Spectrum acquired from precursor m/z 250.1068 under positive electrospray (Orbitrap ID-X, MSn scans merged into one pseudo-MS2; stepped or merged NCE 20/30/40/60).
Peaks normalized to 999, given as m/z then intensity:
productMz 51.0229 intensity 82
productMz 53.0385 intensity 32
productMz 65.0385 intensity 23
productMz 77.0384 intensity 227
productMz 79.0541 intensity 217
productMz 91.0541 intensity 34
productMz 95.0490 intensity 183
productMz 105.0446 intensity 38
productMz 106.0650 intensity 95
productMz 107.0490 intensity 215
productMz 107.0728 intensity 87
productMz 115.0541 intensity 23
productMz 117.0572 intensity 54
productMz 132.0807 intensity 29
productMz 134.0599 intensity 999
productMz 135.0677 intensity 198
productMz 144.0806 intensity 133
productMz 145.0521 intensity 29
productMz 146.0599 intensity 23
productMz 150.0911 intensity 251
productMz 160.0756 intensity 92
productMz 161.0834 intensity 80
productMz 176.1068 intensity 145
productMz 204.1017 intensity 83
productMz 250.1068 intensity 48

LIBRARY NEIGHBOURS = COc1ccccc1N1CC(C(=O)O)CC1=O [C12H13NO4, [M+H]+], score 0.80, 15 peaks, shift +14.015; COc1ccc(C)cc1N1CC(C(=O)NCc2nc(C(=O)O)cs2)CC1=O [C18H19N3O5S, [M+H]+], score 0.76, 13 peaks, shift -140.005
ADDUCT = [M+H]+
FORMULA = C13H15NO4
PRECURSOR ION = C13H16NO4+
GROUPS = carboxylic acid; lactam; methoxy; benzene ring
SMILES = C1C(=O)N(c2cc(C)ccc2OC)CC1C(=O)O
NAME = 1-(2-methoxy-5-methylphenyl)-5-oxopyrrolidine-3-carboxylic acid
